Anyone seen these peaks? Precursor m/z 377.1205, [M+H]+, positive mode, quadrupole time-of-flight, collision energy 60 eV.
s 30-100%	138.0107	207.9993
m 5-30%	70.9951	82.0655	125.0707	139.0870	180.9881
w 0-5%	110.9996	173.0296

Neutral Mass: 376.1125
Precursor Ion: C18H22ClN4OS+
Fragments: 207.9993 C10H7ClNS+, 173.0296 C10H7NS+, 139.0870 C7H11N2O+, 125.0707 C6H9N2O+, 82.0655 C5H8N+
Formula: C18H21ClN4OS
Rdbe: 10
Smiles: O=C1NCCN1C1CCN(Cc2csc(-c3ccc(Cl)cc3)n2)CC1
